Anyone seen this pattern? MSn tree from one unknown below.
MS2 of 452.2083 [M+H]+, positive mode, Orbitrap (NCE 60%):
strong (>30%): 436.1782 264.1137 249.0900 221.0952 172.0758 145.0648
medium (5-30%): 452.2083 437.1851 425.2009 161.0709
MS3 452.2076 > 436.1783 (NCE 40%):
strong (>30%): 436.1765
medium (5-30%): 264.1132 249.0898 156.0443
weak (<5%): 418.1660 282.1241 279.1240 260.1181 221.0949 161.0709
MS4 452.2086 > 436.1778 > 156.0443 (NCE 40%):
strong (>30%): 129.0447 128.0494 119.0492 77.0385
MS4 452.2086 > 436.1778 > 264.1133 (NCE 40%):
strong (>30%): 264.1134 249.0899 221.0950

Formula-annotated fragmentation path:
C27H26N5O2+ -(CH4)-> C26H22N5O2+ -(C16H16N4O)-> C10H6NO+
C27H26N5O2+ -(CH4)-> C26H22N5O2+ -(C10H8N2O)-> C16H14N3O+
Which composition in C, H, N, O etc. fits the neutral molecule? C27H25N5O2
Structure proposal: COc1ccc2c(Nc3cc(NC(=O)c4cccc(C(C)(C)C#N)c4)ccc3C)ncnc2c1
